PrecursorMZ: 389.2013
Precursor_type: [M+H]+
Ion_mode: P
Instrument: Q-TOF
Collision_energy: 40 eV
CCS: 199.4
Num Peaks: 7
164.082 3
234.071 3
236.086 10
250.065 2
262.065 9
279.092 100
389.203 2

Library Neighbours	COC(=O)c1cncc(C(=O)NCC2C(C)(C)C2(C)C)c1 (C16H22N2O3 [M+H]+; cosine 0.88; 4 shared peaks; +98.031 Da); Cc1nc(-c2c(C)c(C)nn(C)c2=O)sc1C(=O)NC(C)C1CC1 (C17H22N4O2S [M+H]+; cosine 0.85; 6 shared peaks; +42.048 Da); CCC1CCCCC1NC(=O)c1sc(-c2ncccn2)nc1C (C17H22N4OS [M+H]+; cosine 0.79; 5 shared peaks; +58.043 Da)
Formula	C20H28N4O2S
Smiles	Cc1nc(-c2c(C)c(C)nn(C)c2=O)sc1C(=O)NC1(C)CCCCCC1
